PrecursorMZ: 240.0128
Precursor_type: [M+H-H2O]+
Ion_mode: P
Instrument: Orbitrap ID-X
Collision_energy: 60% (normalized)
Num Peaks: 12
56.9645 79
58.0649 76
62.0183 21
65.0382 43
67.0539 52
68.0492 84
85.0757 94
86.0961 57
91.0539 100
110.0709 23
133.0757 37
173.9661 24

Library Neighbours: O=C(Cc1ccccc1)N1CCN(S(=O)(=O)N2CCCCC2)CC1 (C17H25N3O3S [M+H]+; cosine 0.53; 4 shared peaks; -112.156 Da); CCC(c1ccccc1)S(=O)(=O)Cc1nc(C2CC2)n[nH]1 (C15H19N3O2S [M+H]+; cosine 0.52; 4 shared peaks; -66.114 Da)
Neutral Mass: 257.0164
Formula: C9H12BrN3O
Smiles: OC1(CNc2ncncc2Br)CCC1
